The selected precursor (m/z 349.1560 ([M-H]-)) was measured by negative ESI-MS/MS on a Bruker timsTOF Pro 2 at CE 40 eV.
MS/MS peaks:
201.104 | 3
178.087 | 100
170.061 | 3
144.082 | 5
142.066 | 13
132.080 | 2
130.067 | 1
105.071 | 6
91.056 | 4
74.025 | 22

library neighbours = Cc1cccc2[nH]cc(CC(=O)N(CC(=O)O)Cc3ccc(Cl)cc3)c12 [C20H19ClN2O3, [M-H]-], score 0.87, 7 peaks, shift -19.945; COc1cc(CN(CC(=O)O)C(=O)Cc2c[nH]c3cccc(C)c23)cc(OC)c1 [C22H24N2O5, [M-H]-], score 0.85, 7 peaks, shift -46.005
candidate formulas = C14H27F4O3P (-0.3 ppm), C21H22N2O3 (+0.7 ppm), C13H26F4N2O2S (-5.2 ppm), C18H32Cl2S (+8.9 ppm); 56 CHNOPSFCl formulas within 10 ppm
formula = C21H22N2O3
fragments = 178.087 C10H12NO2-, 144.082 C10H10N-, 142.066 C10H8N-, 105.071 C8H9-, 74.025 C2H4NO2-
smiles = c12c(C)cccc1[nH]cc2CC(=O)N(CC(=O)O)Cc1ccccc1C
